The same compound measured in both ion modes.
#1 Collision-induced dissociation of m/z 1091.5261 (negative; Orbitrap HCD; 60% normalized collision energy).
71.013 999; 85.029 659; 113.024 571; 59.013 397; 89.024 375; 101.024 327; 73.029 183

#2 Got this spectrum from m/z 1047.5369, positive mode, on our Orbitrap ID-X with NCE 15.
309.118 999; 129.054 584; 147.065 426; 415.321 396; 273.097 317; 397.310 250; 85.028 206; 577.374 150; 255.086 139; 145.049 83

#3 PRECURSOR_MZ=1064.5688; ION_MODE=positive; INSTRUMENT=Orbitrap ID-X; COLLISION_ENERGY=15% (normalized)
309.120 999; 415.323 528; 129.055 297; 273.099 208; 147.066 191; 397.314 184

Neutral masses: 1046.5279 from 1091.5261 as [M+HCOO]-; 1046.5296 from 1047.5369 as [M+H]+; 1046.5350 from 1064.5688 as [M+NH4]+.
Formula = C51H82O22
Fragments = from the [M+HCOO]- precursor, 113.024 C5H5O3-; 89.024 C3H5O3-; 85.029 C4H5O2-; 71.013 C3H3O2-; 59.013 C2H3O2-
Np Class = Terpenoids; Steroids
Smiles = CC1CCC2(OC1)OC1CC3C4CC=C5CC(OC6OC(CO)C(OC7OC(CO)C(O)C(OC8OC(CO)C(O)C(O)C8O)C7O)C(O)C6OC6OC(C)C(O)C(O)C6O)CCC5(C)C4CCC3(C)C1C2C
